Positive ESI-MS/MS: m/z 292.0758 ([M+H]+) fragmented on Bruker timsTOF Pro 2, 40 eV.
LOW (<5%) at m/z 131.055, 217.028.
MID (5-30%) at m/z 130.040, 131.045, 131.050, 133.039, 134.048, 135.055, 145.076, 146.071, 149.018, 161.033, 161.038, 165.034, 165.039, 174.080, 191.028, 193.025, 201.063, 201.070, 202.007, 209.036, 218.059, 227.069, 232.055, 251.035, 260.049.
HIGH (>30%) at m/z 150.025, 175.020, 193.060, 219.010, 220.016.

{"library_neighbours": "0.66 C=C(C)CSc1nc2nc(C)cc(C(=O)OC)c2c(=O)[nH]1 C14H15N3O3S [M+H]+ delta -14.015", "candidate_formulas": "C21H9NO (+0.4 ppm), C10H14FN3O4S (-1.3 ppm), C13H13N3O3S (+2.6 ppm), C9H12F2N5O2P (-3.9 ppm); 48 CHNOPSFCl formulas within 10 ppm", "formula": "C13H13N3O3S", "fragments": "260.049 C12H10N3O2S+; 251.035 C10H9N3O3S+; 202.007 C9H4N3OS+", "rdbe": "9", "smiles": "C=CCSc1nc2nc(C)cc(C(=O)OC)c2c(=O)[nH]1"}
